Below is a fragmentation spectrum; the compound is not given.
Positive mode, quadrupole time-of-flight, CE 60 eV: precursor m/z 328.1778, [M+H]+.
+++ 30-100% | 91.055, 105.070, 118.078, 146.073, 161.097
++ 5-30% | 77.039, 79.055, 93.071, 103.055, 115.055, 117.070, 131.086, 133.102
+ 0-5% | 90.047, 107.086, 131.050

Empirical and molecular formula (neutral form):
C17H21N5O2
Substructures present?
amide; benzene ring
Please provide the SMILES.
CC(C)(C)c1ccc(C(=O)N2CC(n3cc(C(N)=O)nn3)C2)cc1
